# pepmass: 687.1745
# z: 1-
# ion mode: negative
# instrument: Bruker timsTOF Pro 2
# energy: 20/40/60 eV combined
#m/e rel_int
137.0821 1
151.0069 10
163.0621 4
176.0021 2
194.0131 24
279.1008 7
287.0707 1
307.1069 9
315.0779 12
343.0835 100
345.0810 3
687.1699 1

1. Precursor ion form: [2M-H]-
2. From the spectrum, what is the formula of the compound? C14H13ClN8O
3. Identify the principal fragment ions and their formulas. 343.0835 C14H12ClN8O-; 307.1069 C14H11N8O-; 163.0621 C7H7N4O-
4. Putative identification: 2-chloro-N-[(3-cyclopropyl-1H-1,2,4-triazol-5-yl)methyl]-4-(1H-1,2,3,4-tetrazol-1-yl)benzamide
5. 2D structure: O=C(NCc1nc(C2CC2)n[nH]1)c1ccc(-n2cnnn2)cc1Cl
